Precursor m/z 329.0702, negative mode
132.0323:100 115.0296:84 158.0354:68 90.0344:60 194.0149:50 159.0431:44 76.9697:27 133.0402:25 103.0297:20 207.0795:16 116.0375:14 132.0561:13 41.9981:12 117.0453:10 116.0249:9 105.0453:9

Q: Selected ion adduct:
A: [M-H]-
Q: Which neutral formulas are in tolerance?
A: C18H10F4N2 (-1.6 ppm), C12H18ClF3N2OS (-1.7 ppm), C15H17ClF2N2S (+1.7 ppm), C15H14N4O3S (-3.6 ppm), C14H22Cl2F2S (-3.8 ppm); 39 CHNOPSFCl formulas within 5 ppm
Q: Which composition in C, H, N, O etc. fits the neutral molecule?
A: C15H14N4O3S
Q: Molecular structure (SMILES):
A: CS(=O)(=O)Nc1ccc(-c2nc(Cc3cccnc3)no2)cc1
Q: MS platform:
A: Orbitrap ID-X
Q: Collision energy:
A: NCE 60%
